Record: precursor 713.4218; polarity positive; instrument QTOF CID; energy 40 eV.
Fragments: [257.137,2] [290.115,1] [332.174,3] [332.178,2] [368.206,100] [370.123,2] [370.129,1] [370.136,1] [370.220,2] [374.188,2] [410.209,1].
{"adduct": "[2M+Na]+", "formula": "C18H27N5O2", "fragments": "368.206 C18H27N5NaO2+", "smiles": "C1CCC(NC(=O)N2CCCC(C(=O)N3CCc4[nH]ncc4C3)C2)C1", "name": "N-cyclopentyl-3-{1H,4H,5H,6H,7H-pyrazolo[4,3-c]pyridine-5-carbonyl}piperidine-1-carboxamide"}
